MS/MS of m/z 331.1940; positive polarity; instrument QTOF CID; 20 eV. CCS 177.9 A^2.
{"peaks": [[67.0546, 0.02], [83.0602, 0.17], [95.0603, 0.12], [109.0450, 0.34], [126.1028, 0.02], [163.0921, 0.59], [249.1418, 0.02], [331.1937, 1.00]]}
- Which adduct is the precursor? [M+H]+
- Formula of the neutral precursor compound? C18H23FN4O
- Assigned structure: CN(Cc1cnn(C)c1)C(=O)NC(c1ccc(F)cc1)C1CCC1
